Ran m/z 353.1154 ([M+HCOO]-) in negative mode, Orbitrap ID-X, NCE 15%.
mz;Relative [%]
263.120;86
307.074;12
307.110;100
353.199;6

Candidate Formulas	C15H17FN2O4 (-0.1 ppm), C7H19ClF2N6O3 (-1.1 ppm), C10H20F4N2O2S (-3.1 ppm); 23 CHNOPSFCl formulas within 5 ppm
Formula	C15H17FN2O4
Fragments	307.110 C15H16FN2O4-, 263.120 C14H16FN2O2-
Neutral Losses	CH2O2 (formic acid from the adduct) to 307.110
Name	2-fluoro-5-[2-(2-oxoazepan-1-yl)acetamido]benzoic acid
Smiles	O=C(CN1CCCCCC1=O)Nc1ccc(F)c(C(=O)O)c1
